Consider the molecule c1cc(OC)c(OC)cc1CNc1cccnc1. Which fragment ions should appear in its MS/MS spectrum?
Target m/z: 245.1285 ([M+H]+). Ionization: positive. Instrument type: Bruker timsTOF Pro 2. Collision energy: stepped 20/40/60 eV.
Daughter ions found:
77.0395 (6, C6H5+), 105.0343 (7, C7H5O+), 107.0500 (33, C7H7O+), 135.0450 (9, C8H7O2+), 151.0762 (100, C9H11O2+), 245.1290 (85, C14H17N2O2+)
